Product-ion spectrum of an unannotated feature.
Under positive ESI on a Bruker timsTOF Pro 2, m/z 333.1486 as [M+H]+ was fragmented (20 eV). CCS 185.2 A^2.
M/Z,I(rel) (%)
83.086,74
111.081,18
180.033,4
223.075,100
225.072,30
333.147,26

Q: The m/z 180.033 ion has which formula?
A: C8H7ClN3+
Q: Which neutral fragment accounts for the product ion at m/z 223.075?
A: C7H10O
Q: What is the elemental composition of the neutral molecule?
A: C17H21ClN4O
Q: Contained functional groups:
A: amide, nitrile, pyridine, piperazine, aryl chloride
Q: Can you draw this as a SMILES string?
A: N#Cc1cnc(N2CCN(C(=O)C3CCCCC3)CC2)c(Cl)c1
